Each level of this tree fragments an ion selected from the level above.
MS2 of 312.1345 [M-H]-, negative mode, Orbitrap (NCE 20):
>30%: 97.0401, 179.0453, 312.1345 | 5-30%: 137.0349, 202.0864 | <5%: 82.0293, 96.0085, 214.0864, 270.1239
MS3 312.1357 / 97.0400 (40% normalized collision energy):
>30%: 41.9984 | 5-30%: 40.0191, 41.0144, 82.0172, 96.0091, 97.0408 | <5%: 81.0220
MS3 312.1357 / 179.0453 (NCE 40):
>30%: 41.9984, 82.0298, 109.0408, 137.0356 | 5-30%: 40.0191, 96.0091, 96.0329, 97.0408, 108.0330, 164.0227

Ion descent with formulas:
C17H18N3O3-, minus C13H13NO2 gives C4H5N2O-
C17H18N3O3-, minus C9H11N gives C8H7N2O3-
1. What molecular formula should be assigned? C17H19N3O3
2. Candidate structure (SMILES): CCc1ccc(N2CC(C(=O)Nc3cc(C)on3)CC2=O)cc1
3. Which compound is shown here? 1-(4-ethylphenyl)-N-(5-methyl-1,2-oxazol-3-yl)-5-oxopyrrolidine-3-carboxamide
